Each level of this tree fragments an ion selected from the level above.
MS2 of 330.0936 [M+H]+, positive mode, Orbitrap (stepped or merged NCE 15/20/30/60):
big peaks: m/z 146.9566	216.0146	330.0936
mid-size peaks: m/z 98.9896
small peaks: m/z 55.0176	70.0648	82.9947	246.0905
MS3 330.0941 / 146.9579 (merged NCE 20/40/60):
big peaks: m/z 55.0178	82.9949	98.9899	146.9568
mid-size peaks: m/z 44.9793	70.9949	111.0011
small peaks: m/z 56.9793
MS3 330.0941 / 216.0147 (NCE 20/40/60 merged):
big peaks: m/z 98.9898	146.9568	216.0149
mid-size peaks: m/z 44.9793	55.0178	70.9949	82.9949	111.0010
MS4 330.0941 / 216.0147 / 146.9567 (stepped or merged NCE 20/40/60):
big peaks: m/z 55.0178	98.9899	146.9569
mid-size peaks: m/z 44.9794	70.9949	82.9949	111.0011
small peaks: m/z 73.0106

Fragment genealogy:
C13H20N3O3S2+, minus C9H17N3O gives C4H3O2S2+
C13H20N3O3S2+, minus C5H10N2O gives C8H10NO2S2+, minus C4H7N gives C4H3O2S2+
1. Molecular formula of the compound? C13H19N3O3S2
2. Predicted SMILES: O=C(C1CCCN1S(=O)(=O)c1cccs1)N1CCNCC1
